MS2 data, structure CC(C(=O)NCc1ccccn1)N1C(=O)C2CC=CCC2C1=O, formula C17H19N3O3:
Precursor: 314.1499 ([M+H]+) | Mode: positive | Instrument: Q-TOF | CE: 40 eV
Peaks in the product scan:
70.029:10[C3H4NO+] 79.054:19[C6H7+] 81.070:24[C6H9+] 92.050:12[C6H6N+] 107.049:10[C7H7O+] 107.086:10 145.077:10[C9H9N2+] 178.087:100[C10H12NO2+]
Collision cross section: 169.3
